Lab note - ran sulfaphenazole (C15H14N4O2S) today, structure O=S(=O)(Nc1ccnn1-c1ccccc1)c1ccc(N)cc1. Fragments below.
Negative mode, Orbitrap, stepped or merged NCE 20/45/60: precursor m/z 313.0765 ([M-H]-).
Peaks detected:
(63.9621 34.0) O2S-
(92.0503 13.2) C6H6N-
(111.9987 2.6) C5H4OS-
(116.0464 2.1)
(142.0620 6.0)
(156.0123 62.8) C6H6NO2S-
(157.0644 3.8) C9H7N3-
(170.0642 7.4)
(313.0751 100.0) C15H13N4O2S-
